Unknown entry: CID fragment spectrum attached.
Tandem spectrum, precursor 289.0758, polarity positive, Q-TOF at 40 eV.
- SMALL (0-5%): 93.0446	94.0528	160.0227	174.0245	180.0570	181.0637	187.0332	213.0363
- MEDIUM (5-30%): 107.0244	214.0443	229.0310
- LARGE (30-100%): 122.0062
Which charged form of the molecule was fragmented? [M+H]+. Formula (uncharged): C13H12N4O2S. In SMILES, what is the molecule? COc1ncc(NCc2cc(C#N)cs2)cc1C(N)=O. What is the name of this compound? 5-{[(4-cyanothiophen-2-yl)methyl]amino}-2-methoxypyridine-3-carboxamide.
